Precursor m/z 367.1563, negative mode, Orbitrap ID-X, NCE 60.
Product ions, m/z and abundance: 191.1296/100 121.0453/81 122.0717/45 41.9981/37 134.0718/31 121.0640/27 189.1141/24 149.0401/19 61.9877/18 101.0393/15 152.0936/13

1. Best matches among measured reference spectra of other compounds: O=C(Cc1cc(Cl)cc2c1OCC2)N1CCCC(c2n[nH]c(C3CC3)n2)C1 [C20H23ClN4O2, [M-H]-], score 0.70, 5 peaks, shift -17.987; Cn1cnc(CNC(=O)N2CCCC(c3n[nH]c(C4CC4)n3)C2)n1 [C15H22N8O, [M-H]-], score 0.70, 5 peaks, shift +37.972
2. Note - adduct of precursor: [M-H]-
3. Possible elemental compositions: C23H28S2 (+0.9 ppm), C13H26F2N6S2 (+2.0 ppm), C13H26FN4O5P (+3.0 ppm), C20H21FN4O2 (-3.5 ppm); 36 CHNOPSFCl formulas within 5 ppm
4. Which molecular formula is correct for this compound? C20H21FN4O2
5. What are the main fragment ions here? 191.1296 C10H15N4-; 189.1141 C10H13N4-; 134.0718 C7H8N3-; 122.0717 C6H8N3-; 121.0640 C6H7N3-; 121.0453 C8H6F-; 101.0393 C8H5-; 41.9981 CNO-
6. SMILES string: Cc1c(C(=O)N2CCCC(c3n[nH]c(C4CC4)n3)C2)oc2ccc(F)cc12
